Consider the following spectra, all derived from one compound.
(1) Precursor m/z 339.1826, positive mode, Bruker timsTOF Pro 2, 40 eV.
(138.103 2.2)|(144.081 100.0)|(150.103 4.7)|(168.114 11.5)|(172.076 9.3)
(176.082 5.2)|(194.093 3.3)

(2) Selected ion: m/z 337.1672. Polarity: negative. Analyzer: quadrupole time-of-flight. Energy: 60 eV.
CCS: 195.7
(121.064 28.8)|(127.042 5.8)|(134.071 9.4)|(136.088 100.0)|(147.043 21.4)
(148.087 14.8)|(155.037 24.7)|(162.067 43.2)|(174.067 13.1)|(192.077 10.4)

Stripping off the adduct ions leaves 338.1753 from 339.1826 as [M+H]+, 338.1745 from 337.1672 as [M-H]-.
Chemical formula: C19H22N4O2
Annotate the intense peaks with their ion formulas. from the [M-H]- precursor, 192.077 C9H10N3O2-; 174.067 C9H8N3O-; 162.067 C8H8N3O-; 148.087 C8H10N3-; 136.088 C7H10N3-
Putative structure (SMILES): Cn1cc(CC(=O)Nc2cc(C3CCOCC3)[nH]n2)c2ccccc21
Can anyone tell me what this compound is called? 2-(1-methyl-1H-indol-3-yl)-N-[5-(oxan-4-yl)-1H-pyrazol-3-yl]acetamide
